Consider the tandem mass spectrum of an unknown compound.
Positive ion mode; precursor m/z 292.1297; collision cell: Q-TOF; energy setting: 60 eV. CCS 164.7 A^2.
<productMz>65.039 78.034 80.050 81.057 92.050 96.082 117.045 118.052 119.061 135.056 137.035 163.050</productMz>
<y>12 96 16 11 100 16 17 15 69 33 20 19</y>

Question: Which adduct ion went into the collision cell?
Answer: [M+H]+
Question: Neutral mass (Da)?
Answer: 291.1219
Question: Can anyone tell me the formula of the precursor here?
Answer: C14H18N3O4+
Question: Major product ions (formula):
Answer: 163.050 C8H7N2O2+; 137.035 C6H5N2O2+; 135.056 C7H7N2O+; 119.061 C7H7N2+; 117.045 C7H5N2+; 96.082 C6H10N+; 92.050 C6H6N+; 78.034 C5H4N+
Question: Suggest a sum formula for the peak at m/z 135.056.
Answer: C7H7N2O+
Question: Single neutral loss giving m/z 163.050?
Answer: C6H11NO2
Question: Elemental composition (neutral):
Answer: C14H17N3O4
Question: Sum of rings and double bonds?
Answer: 8
Question: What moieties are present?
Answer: ester; methoxy; secondary amine; pyridine
Question: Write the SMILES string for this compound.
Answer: n1(CCNC2(C(=O)OC)CCC2)c(=O)oc2cccnc21
